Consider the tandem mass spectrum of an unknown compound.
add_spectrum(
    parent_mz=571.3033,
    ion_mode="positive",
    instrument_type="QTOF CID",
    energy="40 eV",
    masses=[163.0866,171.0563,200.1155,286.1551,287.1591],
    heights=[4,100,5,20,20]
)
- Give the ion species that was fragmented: [2M+H]+
- Give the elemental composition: C16H19N3O2
- Putative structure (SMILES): CC1COCCN(C(=O)c2ccc(-n3cccn3)cc2)C1
